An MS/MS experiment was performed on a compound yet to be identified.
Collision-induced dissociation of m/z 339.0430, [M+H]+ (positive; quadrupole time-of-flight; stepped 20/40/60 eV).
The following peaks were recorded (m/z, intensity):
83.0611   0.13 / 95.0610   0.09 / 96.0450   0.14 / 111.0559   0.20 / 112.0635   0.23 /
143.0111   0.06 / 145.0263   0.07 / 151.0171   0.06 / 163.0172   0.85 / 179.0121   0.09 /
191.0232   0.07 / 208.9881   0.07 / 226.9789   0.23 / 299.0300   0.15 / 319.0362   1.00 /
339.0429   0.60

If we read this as [M+H]+, the neutral should be 339.0430 - 1.0073 = 338.0357 Da.
Formula: C12H10F4N2O3S, +2.7 ppm, RDBE 7 (one of 128 candidates at 10 ppm).
What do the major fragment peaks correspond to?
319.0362 C12H10F3N2O3S+, loss of hydrogen fluoride (FH)
299.0300 C12H9F2N2O3S+, loss of F2H2
226.9789 C7H3F4O2S+, loss of C5H8N2O
112.0635 C5H8N2O+, loss of C7H3F4O2S
83.0611 C4H7N2+, loss of C8H4F4O3S
Putative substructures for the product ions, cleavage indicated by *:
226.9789 *S(=O)(=O)c1cc(C(F)(F)F)ccc1F
112.0635 *NCCc1cnoc1
This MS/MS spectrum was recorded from c1nocc1CCNS(=O)(=O)c1cc(C(F)(F)F)ccc1F, which has the formula C12H10F4N2O3S.
